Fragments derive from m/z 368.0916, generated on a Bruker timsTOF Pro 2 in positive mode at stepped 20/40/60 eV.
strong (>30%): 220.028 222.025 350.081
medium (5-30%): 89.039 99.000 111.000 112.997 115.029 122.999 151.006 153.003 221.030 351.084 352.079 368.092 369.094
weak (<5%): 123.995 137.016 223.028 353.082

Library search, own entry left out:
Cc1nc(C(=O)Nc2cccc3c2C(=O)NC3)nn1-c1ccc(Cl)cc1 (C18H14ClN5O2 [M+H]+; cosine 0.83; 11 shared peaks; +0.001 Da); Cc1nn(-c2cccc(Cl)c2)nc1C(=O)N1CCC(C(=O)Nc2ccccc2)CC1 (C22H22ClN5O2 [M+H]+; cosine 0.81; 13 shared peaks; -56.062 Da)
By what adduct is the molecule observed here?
[M+H]+
So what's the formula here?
C18H14ClN5O2
Interpreted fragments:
350.081 C18H13ClN5O+, 220.028 C10H7ClN3O+, 115.029 C7H3N2+, 111.000 C6H4Cl+, 89.039 C7H5+
Predicted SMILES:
Cc1nn(-c2cccc(Cl)c2)nc1C(=O)Nc1cccc2c1C(=O)NC2
